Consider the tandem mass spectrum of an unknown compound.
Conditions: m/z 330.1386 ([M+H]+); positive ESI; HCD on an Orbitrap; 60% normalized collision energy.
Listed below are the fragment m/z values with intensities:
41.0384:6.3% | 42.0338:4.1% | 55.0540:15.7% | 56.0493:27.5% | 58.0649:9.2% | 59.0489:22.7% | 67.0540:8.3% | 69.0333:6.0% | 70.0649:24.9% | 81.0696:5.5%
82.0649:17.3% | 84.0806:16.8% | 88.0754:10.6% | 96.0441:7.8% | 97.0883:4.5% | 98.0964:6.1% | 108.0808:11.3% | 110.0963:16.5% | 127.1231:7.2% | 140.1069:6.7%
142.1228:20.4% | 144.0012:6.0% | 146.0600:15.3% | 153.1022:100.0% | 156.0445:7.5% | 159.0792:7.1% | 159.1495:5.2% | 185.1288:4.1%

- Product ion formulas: 153.1022 C8H13N2O+; 142.1228 C8H16NO+; 110.0963 C7H12N+; 84.0806 C5H10N+; 82.0649 C5H8N+; 70.0649 C4H8N+; 59.0489 C3H7O+; 56.0493 C3H6N+
- Which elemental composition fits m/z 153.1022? C8H13N2O+
- Which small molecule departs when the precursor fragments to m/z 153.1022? C7H9ClFNO
- Do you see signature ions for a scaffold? 70.0649 = pyrrolinium (proline/pyrrolidine immonium)
- Neutral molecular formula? C15H21ClFN3O2
- Please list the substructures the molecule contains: methoxy, tertiary amine, urea, benzene ring, pyrrolidine, aryl fluoride, aryl chloride
- Canonical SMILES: COCCN1CCC(CNC(=O)Nc2ccc(F)c(Cl)c2)C1
